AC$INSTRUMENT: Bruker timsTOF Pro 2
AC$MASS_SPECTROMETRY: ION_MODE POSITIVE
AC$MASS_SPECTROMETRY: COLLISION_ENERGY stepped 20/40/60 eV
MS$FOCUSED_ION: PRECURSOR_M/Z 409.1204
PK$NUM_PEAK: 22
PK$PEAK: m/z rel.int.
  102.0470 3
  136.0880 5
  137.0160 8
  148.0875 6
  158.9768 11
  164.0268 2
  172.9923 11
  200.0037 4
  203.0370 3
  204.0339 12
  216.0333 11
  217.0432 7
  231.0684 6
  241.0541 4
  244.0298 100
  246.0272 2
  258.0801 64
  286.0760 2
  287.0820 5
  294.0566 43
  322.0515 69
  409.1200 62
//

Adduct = [M+H]+
Formula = C19H22Cl2N4O2
Precursor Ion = C19H23Cl2N4O2+
Fragments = 322.0515 C15H14Cl2N3O+; 258.0801 C14H13ClN3+; 244.0298 C11H12Cl2NO+
Smiles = O=C(Nc1cc2n(n1)CCCC2)C(c1ccc(Cl)cc1Cl)N1CCOCC1
